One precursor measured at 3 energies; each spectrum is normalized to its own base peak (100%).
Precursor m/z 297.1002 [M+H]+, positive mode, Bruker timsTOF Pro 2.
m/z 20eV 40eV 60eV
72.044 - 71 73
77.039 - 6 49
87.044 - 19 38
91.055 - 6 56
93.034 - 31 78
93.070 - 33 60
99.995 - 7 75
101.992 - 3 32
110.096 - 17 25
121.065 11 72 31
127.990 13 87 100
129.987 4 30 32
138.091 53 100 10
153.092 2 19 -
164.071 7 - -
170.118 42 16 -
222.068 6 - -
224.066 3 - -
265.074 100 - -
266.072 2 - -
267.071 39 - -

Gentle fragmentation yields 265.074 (C13H14ClN2O2+) as the main ion, while stronger fragmentation makes 127.990 (C5H3ClNO+) the main ion.
Formula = C14H17ClN2O3
Smiles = COC(=O)C1C2CCC(C2)C1NC(=O)c1cc(Cl)c[nH]1
